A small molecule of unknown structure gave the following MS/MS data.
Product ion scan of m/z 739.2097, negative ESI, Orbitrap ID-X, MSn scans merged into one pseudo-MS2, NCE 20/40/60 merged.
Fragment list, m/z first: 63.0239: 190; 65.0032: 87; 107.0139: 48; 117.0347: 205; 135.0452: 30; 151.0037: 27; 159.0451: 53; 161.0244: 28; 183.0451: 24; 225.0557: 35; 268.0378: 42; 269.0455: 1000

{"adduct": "[M-H]-", "formula": "C33H40O19", "class": "Phenylpropanoids and polyketides / Flavonoids", "smiles": "CC1OC(OC2C(Oc3cc(O)c4c(=O)cc(-c5ccc(O)cc5)oc4c3)OC(COC3OC(CO)C(O)C(O)C3O)C(O)C2O)C(O)C(O)C1O"}
